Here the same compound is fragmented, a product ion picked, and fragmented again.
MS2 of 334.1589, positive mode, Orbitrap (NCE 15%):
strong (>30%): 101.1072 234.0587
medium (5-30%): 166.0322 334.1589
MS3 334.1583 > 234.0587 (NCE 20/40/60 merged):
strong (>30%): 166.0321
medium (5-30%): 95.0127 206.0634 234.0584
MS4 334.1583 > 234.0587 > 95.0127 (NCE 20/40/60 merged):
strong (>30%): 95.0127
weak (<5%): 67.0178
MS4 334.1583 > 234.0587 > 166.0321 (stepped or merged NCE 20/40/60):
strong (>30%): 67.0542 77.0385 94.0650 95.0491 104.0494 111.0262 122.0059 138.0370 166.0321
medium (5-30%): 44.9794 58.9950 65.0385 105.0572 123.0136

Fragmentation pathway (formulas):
C17H24N3O2S+ -(C5H12N2)-> C12H12NO2S+ -(C7H9NS)-> C5H3O2+
C17H24N3O2S+ -(C5H12N2)-> C12H12NO2S+ -(C4H4O)-> C8H8NOS+
Which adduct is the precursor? [M+H]+
Molecular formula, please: C17H23N3O2S
Compound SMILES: Cc1sc(NC(=O)c2ccco2)c(CN2CCN(C)CC2)c1C
